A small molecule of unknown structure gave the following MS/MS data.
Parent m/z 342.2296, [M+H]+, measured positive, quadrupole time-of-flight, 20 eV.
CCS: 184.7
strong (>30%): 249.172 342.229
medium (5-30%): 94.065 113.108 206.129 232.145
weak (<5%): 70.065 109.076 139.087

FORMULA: C19H27N5O
SMILES: C1CN(CCc2ccncc2)CCC1NC(=O)NCc1ccn(C)c1
